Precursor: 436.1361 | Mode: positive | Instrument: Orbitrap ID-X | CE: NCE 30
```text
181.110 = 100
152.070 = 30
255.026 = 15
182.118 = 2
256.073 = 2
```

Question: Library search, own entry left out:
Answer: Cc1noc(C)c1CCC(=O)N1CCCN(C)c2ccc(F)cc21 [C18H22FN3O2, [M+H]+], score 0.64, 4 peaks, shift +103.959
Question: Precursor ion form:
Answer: [M+H]+
Question: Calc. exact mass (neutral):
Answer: 435.1286
Question: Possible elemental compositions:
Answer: C20H25N3O4S2 (+0.4 ppm), C21H26NO5PS (+4.4 ppm), C14H27F2N3O6S2 (-4.9 ppm); 109 CHNOPSFCl formulas within 5 ppm
Question: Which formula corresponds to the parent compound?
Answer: C20H25N3O4S2
Question: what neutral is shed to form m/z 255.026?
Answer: C10H15NO2
Question: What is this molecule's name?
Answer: N-(2,5-diethoxyphenyl)-2,5-dimethyl-4-(3-methyl-1H-pyrazol-5-yl)thiophene-3-sulfonamide
Question: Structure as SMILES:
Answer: S(=O)(=O)(Nc1cc(OCC)ccc1OCC)c1c(C)sc(C)c1-c1cc(C)[nH]n1
